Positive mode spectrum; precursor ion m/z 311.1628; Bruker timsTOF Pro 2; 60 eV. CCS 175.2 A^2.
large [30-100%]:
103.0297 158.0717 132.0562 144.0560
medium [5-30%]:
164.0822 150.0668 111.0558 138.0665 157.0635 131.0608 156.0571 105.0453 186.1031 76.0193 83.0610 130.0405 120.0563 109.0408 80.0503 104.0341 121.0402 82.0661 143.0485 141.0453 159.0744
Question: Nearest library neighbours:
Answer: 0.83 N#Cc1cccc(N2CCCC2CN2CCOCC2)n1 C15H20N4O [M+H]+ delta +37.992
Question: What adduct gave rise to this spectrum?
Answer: [M+H]+
Question: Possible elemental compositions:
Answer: C16H18N6O (+4.2 ppm), C17H23FO4 (-8.1 ppm), C15H22N2O5 (+8.5 ppm); 31 CHNOPSFCl formulas within 10 ppm
Question: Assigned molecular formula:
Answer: C16H18N6O
Question: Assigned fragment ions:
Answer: 164.0822 C8H10N3O+; 158.0717 C9H8N3+; 150.0668 C7H8N3O+; 144.0560 C8H6N3+; 138.0665 C6H8N3O+; 132.0562 C7H6N3+; 111.0558 C5H7N2O+; 103.0297 C6H3N2+
Question: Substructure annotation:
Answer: nitrile; pyridine; piperidine
Question: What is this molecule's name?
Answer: 6-{[1-(4-methyl-3-oxo-3,4-dihydropyrazin-2-yl)piperidin-3-yl]amino}pyridine-3-carbonitrile
Question: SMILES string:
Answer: c1cc(NC2CCCN(c3nccn(C)c3=O)C2)ncc1C#N
